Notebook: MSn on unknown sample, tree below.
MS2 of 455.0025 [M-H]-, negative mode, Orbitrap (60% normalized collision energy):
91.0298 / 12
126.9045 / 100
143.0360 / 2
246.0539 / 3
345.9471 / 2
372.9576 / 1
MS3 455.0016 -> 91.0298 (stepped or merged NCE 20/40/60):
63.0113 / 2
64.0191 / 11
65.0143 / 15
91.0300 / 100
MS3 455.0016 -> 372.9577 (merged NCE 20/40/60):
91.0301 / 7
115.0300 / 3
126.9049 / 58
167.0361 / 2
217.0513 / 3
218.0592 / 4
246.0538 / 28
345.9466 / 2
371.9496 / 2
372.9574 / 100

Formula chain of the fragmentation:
C16H13FIN4O3- -(C2H7FO2)-> C14H6IN4O-
Predicted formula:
C16H14FIN4O3
Deduced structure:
O=C(NOCCO)c1ccc2cncn2c1Nc1ccc(I)cc1F
